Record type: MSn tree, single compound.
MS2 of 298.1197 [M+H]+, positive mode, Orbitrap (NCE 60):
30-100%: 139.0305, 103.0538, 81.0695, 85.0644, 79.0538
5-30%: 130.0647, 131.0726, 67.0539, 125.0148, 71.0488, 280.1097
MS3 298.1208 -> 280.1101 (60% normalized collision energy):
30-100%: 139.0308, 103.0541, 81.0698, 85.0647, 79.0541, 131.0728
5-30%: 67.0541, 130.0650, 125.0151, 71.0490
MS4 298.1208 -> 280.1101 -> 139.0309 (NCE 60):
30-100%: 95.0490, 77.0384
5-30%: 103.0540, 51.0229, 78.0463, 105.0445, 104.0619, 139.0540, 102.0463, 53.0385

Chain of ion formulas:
C15H21ClNO3+ -(H2O)-> C15H19ClNO2+ -(C7H11NO2)-> C8H8Cl+
{"formula": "C15H20ClNO3", "smiles": "c1ccc(Cl)cc1C(O)CN1CCC(CC(=O)O)CC1"}
